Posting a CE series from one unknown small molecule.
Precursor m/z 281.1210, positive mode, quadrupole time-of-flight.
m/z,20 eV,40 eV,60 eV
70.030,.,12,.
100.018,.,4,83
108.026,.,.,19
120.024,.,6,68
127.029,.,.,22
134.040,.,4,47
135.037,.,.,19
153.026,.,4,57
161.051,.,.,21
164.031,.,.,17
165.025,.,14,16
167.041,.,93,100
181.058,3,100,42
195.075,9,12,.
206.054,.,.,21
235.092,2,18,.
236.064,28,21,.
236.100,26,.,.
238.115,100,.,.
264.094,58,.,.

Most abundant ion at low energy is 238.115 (C12H14F2N3+); at high energy it is 167.041 (C8H5F2N2+).
1. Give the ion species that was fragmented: [M+H]+
2. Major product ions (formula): 264.094 C13H12F2N3O+, 238.115 C12H14F2N3+, 236.100 C12H12F2N3+, 236.064 C11H8F2N3O+, 235.092 C12H11F2N3+, 206.054 C10H6F2N3+, 181.058 C9H7F2N2+, 167.041 C8H5F2N2+
3. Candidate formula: C13H14F2N4O
4. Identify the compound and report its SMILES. N#Cc1cc(F)c(N2CCCN(C(N)=O)CC2)c(F)c1
